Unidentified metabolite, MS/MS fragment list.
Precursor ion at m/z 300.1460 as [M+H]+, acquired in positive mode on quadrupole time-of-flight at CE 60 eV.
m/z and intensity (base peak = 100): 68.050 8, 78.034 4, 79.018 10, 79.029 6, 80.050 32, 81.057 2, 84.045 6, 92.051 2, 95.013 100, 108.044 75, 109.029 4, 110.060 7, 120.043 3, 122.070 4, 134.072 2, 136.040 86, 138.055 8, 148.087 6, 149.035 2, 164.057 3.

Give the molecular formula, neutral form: C15H17N5O2. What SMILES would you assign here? Cn1cc(C(=O)N2CCN(c3ncccn3)CC2)ccc1=O.
